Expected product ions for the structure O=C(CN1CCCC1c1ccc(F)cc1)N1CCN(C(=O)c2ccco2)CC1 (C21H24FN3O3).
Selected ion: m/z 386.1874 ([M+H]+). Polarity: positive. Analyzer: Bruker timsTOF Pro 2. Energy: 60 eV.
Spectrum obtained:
major (30-100%): m/z 149.076 109.045
moderate (5-30%): m/z 147.061 134.053 129.070 95.013
